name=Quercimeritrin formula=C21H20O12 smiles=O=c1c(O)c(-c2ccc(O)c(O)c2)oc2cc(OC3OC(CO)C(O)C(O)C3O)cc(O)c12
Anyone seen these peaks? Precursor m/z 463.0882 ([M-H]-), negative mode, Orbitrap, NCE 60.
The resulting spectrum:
strong [above 30% of base peak]: 151.0028,300.0264,301.0342 | medium [5-30%]: 107.0132,121.0288,175.0028,178.9977 | weak [below 5%]: 65.0027,93.0339,164.0107,169.0135,273.0397
